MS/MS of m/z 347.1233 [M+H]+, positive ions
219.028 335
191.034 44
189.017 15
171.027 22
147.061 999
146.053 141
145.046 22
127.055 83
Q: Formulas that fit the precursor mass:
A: C12H25Cl2FN4S (-0.2 ppm), C9H20ClFN6O5 (-2.2 ppm), C18H19FN2O2S (+2.6 ppm), C11H27N2O4PS2 (+3.0 ppm), C15H23ClF4S (+4.4 ppm); 88 CHNOPSFCl formulas within 10 ppm
Q: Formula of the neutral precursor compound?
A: C18H19FN2O2S
Q: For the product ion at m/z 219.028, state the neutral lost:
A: C6H12N2O
Q: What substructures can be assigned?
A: amide, benzene ring, piperidine, thiophene, aryl fluoride
Q: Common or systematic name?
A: 1-[5-(4-fluorophenyl)-4-methylthiophene-2-carbonyl]piperidine-3-carboxamide
Q: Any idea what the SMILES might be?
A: Cc1cc(C(=O)N2CCCC(C(N)=O)C2)sc1-c1ccc(F)cc1
Q: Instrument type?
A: Bruker timsTOF Pro 2
Q: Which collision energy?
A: 60 eV
Q: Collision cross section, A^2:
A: 184.1
